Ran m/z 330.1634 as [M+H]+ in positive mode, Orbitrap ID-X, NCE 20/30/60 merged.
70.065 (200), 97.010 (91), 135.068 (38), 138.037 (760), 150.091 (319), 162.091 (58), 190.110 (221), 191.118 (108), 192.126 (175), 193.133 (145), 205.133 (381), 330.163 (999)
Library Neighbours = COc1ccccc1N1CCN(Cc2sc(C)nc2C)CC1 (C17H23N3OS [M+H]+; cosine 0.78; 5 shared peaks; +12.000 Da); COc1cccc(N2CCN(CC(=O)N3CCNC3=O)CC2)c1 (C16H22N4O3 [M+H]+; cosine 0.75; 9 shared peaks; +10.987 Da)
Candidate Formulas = C18H23N3OS (-0.2 ppm), C10H19N9O4 (+0.4 ppm), C10H25ClFN7S (-1.1 ppm), C16H25FNO3P (+1.6 ppm), C12H26Cl2FN5 (+3.6 ppm); 17 CHNOPSFCl formulas within 5 ppm
Formula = C18H23N3OS
Groups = methoxy; tertiary amine; aniline nitrogen; benzene ring; piperazine; thiazole
Smiles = COc1ccccc1N1CCN(Cc2nc3c(s2)CCC3)CC1
